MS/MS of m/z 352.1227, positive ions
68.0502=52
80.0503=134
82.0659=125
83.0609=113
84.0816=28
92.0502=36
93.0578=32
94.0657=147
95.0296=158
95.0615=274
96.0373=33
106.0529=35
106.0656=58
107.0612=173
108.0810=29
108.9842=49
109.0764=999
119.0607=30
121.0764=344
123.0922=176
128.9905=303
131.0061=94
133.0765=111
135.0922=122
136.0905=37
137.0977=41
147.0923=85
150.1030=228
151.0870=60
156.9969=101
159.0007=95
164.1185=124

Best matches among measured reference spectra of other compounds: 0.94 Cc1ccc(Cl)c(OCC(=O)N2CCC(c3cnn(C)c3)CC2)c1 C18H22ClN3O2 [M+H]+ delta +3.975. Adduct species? [M+H]+. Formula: C17H19ClFN3O2. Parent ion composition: C17H20ClFN3O2+. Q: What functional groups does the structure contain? amide, benzene ring, piperidine, pyrazole, aryl fluoride, aryl chloride. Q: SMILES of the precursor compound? Cn1cc(C2CCN(C(=O)COc3ccc(F)c(Cl)c3)CC2)cn1. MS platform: Bruker timsTOF Pro 2. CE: 60 eV. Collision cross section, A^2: 174.4.
